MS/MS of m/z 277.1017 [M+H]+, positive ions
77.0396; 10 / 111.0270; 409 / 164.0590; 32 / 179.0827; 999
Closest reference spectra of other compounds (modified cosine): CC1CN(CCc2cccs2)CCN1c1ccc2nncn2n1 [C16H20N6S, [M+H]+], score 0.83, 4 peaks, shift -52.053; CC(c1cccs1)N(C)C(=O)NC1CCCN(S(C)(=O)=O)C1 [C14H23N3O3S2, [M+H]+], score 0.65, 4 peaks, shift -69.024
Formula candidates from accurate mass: C14H16N2O2S (+4.3 ppm), C9H17ClN6S (+7.4 ppm), C9H14F2N6S (-8.9 ppm), C11H12N6O3 (-9.7 ppm); 39 CHNOPSFCl formulas within 10 ppm
What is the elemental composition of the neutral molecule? C14H16N2O2S
Fragment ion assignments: 179.0827 C9H11N2O2+, 164.0590 C8H8N2O2+, 111.0270 C6H7S+
Loss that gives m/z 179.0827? C5H6S
Write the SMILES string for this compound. COc1ccc(C(N)=O)cc1NCCc1cccs1
Compound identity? 4-methoxy-3-{[2-(thiophen-2-yl)ethyl]amino}benzamide
Instrument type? Bruker timsTOF Pro 2
Which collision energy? 20 eV
Collision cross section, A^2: 164.3
